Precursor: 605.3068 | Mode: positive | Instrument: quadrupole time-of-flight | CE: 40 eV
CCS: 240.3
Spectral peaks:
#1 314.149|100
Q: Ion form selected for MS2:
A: [2M+Na]+
Q: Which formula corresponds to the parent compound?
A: C15H21N3O3
Q: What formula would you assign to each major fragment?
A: 314.149 C15H21N3NaO3+
Q: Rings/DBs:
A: 7
Q: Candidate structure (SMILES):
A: O=C(NCCCN1CCCCCC1=O)c1cccnc1O
